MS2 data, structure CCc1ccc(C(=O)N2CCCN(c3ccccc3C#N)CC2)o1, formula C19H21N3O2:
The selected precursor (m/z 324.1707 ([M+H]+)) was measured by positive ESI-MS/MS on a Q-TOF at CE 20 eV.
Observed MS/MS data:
123.0443 , 679 "C7H7O2+"; 157.0767 , 27 "C10H9N2+"; 159.0925 , 23 "C10H11N2+"; 168.1020 , 28 "C9H14NO2+"; 180.1025 , 219 "C10H14NO2+"; 185.1076 , 21 "C12H13N2+"; 200.0824 , 486 "C11H10N3O+"; 228.1136 , 975 "C13H14N3O+"; 281.1290 , 70 "C17H17N2O2+"; 324.1710 , 999 "C19H22N3O2+"
